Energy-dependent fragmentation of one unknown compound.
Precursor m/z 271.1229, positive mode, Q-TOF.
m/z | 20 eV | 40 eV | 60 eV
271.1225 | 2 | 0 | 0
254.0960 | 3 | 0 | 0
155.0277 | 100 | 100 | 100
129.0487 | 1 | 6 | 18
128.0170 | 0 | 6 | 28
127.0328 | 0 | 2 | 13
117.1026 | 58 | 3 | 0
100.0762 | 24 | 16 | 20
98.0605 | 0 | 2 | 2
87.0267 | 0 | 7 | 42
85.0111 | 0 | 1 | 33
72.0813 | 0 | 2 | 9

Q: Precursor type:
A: [M+H]+
Q: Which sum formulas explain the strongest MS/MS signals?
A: 155.0277 C6H7N2OS+, 129.0487 C5H9N2S+, 127.0328 C5H7N2S+, 117.1026 C5H13N2O+, 100.0762 C5H10NO+
Q: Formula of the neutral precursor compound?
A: C11H18N4O2S
Q: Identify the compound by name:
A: 3-{[(4,5-dimethyl-1,3-thiazol-2-yl)carbamoyl]amino}-2,2-dimethylpropanamide
Q: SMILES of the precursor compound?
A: Cc1nc(NC(=O)NCC(C)(C)C(N)=O)sc1C
